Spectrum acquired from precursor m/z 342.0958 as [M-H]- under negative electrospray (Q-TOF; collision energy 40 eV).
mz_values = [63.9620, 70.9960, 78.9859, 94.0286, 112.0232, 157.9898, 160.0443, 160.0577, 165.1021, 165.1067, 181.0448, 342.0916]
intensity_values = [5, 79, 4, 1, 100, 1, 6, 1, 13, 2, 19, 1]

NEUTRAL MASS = 343.1024
FORMULA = C14H21N3O3S2
SMILES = Cc1nc(C)c(C(=O)NC2CS(=O)(=O)CC2N2CCCC2)s1
